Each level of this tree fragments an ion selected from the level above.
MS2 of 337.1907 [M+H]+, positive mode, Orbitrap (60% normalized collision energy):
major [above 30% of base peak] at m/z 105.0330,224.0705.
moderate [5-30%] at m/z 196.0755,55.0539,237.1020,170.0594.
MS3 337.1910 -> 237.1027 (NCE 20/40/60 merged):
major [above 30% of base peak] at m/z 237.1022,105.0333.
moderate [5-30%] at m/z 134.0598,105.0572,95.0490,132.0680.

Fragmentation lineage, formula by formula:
C21H25N2O2+ -(C6H12O)-> C15H13N2O+
What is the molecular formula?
C21H24N2O2
Annotation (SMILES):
CN(C(=O)c1cccc(NC(=O)c2ccccc2)c1)C1CCCCC1
